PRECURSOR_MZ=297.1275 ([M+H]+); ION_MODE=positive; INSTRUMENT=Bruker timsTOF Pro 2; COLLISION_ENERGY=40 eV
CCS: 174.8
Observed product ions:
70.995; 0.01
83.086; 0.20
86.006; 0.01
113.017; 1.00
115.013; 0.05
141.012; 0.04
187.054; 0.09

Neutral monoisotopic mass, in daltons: 296.1195
Looking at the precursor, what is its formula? C14H21N2O3S+
Formula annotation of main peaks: 187.054 C7H11N2O2S+; 141.012 C5H5N2OS+; 113.017 C4H5N2S+; 83.086 C6H11+
Deduce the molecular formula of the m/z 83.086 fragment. C6H11+
Neutral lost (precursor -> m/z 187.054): C7H10O
So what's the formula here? C14H20N2O3S
Total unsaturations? 6
Functional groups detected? ester; amide; thiazole
Best-matching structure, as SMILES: C(C)OC(=O)Cc1csc(NC(=O)C2CCCCC2)n1
